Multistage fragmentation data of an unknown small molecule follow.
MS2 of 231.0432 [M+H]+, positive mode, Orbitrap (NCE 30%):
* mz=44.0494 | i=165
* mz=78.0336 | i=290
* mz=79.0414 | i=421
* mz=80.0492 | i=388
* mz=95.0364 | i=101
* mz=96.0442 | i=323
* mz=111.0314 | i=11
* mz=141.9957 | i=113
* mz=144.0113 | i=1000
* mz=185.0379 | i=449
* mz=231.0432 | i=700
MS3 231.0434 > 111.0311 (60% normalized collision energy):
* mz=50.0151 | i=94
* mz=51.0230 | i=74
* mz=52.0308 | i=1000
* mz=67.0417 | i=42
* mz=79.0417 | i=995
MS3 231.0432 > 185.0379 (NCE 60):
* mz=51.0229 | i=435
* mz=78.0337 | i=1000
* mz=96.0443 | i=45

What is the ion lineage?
C8H11N2O4S+ -(CH2O2)-> C7H9N2O2S+
{"formula": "C8H10N2O4S", "smiles": "CN(CC(=O)O)S(=O)(=O)c1cccnc1", "name": "2-(N-methylpyridine-3-sulfonamido)acetic acid"}
